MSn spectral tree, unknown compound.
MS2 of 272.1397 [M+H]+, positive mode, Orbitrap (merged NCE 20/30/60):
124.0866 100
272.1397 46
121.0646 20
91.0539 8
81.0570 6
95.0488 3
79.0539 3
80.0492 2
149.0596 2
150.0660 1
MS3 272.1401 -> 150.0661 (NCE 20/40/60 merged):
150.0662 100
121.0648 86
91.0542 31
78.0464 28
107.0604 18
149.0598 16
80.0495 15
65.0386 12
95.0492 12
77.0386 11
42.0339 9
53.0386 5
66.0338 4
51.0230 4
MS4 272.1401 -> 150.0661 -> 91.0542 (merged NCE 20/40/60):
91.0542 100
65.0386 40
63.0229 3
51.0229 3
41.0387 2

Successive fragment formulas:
C15H18N3O2+ -(C8H10O)-> C7H8N3O+ -(HN3O)-> C7H7+
FORMULA	C15H17N3O2
SMILES	COc1cccc(CC(=O)Nc2cc(C)c(C)nn2)c1
